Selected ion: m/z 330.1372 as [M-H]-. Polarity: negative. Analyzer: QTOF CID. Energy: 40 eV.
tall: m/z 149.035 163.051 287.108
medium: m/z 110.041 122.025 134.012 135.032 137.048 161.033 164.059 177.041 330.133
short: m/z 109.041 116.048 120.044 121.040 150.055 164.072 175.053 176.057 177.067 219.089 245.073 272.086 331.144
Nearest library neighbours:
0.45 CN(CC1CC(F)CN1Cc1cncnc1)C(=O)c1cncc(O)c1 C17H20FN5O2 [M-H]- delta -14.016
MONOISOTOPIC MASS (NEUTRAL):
331.1445
Formulas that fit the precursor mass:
C16H18FN5O2 (+0.1 ppm), C13H19F2N5O3 (-3.4 ppm), C15H23ClFN3O2 (-5.5 ppm), C16H27ClNO2P (-7.0 ppm); 40 CHNOPSFCl formulas within 10 ppm
Formula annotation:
C16H18FN5O2
Tentative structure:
CN(C(=O)Cc1cnnn1C)C1CCN(c2ccccc2F)C1=O
